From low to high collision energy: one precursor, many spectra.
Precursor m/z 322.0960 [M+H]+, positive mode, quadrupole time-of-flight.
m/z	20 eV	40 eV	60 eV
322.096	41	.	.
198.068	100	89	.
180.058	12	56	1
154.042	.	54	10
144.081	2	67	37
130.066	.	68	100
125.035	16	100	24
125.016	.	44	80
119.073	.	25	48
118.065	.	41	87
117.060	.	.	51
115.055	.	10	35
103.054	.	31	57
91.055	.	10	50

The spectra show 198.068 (C10H13ClNO+) as the strongest signal at low energy, with 130.066 (C9H8N+) taking its place at high energy.
Q: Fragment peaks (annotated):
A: 198.068 C10H13ClNO+; 180.058 C10H11ClN+; 154.042 C8H9ClN+; 144.081 C10H10N+; 130.066 C9H8N+; 125.035 C5H5N2O2+; 125.016 C7H6Cl+; 119.073 C8H9N+
Q: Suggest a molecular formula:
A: C15H16ClN3O3
Q: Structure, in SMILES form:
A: Cc1cc(NC(=O)N2CCOC(c3ccccc3Cl)C2)no1
